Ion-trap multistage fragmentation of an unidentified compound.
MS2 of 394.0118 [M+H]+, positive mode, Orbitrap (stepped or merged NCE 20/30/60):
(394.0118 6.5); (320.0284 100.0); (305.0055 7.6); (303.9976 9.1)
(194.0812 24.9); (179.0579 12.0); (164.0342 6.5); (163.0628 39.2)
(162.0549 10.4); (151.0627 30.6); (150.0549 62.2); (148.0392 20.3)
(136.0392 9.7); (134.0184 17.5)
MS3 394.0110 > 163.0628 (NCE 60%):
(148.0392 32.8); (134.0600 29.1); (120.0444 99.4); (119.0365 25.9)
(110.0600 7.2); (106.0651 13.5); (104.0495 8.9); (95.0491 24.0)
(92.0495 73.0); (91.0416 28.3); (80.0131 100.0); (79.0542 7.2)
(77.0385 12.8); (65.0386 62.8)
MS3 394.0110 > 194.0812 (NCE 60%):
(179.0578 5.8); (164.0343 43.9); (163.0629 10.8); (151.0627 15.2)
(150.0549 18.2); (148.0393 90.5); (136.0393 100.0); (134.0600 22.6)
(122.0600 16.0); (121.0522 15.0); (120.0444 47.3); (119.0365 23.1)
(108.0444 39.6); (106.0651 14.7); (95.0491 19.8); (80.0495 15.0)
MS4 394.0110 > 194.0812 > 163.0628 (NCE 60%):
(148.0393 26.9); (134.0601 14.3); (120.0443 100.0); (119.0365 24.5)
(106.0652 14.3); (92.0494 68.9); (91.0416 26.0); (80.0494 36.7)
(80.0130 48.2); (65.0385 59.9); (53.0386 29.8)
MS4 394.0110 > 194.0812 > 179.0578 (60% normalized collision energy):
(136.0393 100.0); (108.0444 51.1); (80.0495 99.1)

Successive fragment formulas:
C17H17BrNO3S+ -(C8H8BrOS)-> C9H9NO2+
C17H17BrNO3S+ -(C7H5BrS)-> C10H12NO3+ -(CH3O)-> C9H9NO2+
C17H17BrNO3S+ -(C7H5BrS)-> C10H12NO3+ -(CH3)-> C9H9NO3+
Question: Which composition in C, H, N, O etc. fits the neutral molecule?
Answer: C17H16BrNO3S
Question: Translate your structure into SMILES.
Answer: COc1ccc(N2C(=O)CSC2c2cccc(Br)c2)c(OC)c1
